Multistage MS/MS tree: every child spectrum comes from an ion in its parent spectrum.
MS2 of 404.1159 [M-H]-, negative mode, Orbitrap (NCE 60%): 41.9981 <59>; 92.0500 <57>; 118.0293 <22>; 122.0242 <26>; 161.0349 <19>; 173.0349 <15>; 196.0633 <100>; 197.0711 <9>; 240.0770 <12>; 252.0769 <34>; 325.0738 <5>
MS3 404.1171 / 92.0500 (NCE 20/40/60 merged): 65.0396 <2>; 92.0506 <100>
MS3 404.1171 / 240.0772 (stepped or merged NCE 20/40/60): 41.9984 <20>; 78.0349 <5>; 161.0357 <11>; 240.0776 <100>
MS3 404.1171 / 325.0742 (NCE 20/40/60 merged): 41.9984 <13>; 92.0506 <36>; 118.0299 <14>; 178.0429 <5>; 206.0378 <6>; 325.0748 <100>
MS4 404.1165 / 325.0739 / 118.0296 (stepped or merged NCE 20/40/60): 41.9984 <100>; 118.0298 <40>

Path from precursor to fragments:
C23H19ClN3O2-, minus C17H13ClN2O2 gives C6H6N-
C23H19ClN3O2-, minus C10H9Cl gives C13H10N3O2-
C23H19ClN3O2-, minus C5H5N gives C18H14ClN2O2-, minus C11H10ClNO gives C7H4NO-
Provide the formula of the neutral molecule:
C23H20ClN3O2
Translate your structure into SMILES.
C(NC(=O)c1ccc(NC(=O)c2ccncc2)cc1)C1(c2ccc(Cl)cc2)CC1
